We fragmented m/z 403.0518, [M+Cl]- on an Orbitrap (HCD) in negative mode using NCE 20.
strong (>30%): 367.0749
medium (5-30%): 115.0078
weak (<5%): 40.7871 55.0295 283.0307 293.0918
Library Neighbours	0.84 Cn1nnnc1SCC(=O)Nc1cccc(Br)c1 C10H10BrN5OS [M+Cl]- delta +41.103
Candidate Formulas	C14H17ClN6O2S (+0.5 ppm), C21H17ClO4 (+2.3 ppm), C11H15ClF2N6O4 (+3.4 ppm), C12H22ClN4O3PS (-4.0 ppm); 76 CHNOPSFCl formulas within 5 ppm
Formula	C14H17ClN6O2S
Precursor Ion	C14H17Cl2N6O2S-
Smiles	Cn1nnnc1SCC(=O)Nc1cc(Cl)ccc1N1CCOCC1
